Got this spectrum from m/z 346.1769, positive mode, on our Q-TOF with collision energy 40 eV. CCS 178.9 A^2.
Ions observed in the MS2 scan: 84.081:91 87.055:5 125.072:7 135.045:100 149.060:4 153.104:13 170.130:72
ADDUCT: [M+H]+
NEUTRAL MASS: 345.1689
FRAGMENTS: 170.130 C8H16N3O+; 153.104 C8H13N2O+; 149.060 C9H9O2+; 135.045 C8H7O2+; 125.072 C6H9N2O+; 87.055 C3H7N2O+; 84.081 C5H10N+
DIAGNOSTIC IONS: 135.045 = methylenedioxybenzyl or methoxybenzoyl; 84.081 = tetrahydropyridinium (piperidine type)
FORMULA: C18H23N3O4
GROUPS: amide, urea, benzene ring, piperidine
SMILES: O=C(CCc1ccc2c(c1)OCO2)N1CCC(N2CCNC2=O)CC1
NAME: 1-{1-[3-(1,3-dioxaindan-5-yl)propanoyl]piperidin-4-yl}imidazolidin-2-one
